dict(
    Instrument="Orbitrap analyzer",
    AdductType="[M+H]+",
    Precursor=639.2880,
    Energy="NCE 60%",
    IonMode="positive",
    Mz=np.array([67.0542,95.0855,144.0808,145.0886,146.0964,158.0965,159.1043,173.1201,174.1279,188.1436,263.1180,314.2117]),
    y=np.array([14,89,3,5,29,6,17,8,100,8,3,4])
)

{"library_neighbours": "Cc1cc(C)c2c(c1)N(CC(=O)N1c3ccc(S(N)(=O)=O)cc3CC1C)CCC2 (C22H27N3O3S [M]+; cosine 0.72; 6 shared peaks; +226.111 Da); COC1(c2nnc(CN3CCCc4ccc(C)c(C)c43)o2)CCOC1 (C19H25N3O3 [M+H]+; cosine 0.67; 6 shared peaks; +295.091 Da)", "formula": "C31H36F6N6O2", "precursor_ion": "C31H37F6N6O2+", "class": "Organoheterocyclic compounds > Benzazepines", "groups": "carboxylic acid, aniline nitrogen, benzene ring, trifluoromethyl", "name": "Evacetrapib", "smiles": "n1nc(N(Cc2cc(C(F)(F)F)cc(C(F)(F)F)c2)C2CCCN(CC3CCC(C(=O)O)CC3)c3c(C)cc(C)cc32)nn1C"}
